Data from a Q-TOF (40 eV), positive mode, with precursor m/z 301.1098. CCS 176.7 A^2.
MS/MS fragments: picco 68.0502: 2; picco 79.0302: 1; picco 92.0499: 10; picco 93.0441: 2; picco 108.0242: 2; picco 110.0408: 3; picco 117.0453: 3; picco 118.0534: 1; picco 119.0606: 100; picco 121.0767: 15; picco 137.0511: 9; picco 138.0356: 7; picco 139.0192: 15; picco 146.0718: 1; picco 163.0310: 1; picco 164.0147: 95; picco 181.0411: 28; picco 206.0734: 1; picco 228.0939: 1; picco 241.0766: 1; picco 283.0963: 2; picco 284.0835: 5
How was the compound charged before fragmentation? [M+H]+. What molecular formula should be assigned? C15H13FN4O2. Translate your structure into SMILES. NC(=O)c1ccc(NC(=O)c2ccnc(C3CC3)n2)cc1F.
